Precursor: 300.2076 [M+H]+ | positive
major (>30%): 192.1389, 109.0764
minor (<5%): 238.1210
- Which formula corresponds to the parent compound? C18H25N3O
- What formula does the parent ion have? C18H26N3O+
- Identify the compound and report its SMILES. Cc1n[nH]c(C)c1CNCC1CCCOC1c1ccccc1
- Which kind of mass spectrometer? Bruker timsTOF Pro 2
- Energy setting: 20 eV
- CCS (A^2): 169.7
